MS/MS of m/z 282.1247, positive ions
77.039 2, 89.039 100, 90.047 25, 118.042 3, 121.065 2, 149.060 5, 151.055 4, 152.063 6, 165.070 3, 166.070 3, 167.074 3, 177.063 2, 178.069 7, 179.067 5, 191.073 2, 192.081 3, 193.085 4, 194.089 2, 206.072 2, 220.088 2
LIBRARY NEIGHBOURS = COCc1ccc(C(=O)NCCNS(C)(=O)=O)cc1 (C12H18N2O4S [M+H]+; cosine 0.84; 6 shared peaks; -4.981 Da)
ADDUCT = [M+H]+
CANDIDATE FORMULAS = C11H18F3N3S (+0.3 ppm), C9H15N9S (+1.1 ppm), C16H15N3O2 (+3.5 ppm), C13H19N3O2S (-8.4 ppm); 21 CHNOPSFCl formulas within 10 ppm
FORMULA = C16H15N3O2
SMILES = COCc1ccc(C(=O)Nc2cccc3cn[nH]c23)cc1
INSTRUMENT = Bruker timsTOF Pro 2
COLLISION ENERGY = 60 eV
CCS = 176.7
